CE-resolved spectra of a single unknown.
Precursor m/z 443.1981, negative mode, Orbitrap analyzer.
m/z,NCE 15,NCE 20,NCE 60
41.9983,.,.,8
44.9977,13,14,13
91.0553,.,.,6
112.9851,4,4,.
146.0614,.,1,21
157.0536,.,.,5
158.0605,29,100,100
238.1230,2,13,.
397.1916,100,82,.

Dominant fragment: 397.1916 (C26H25N2O2-) at low energy, 158.0605 (C10H8NO-) at high energy.
adduct: [M+HCOO]-
fragments: 397.1916 C26H25N2O2-, 238.1230 C16H16NO-, 158.0605 C10H8NO-, 146.0614 C9H8NO-
formula: C26H26N2O2
smiles: CC(NC(=O)C(Cc1ccccc1)Cc1ccccc1)c1ccc2c(c1)CC(=O)N2
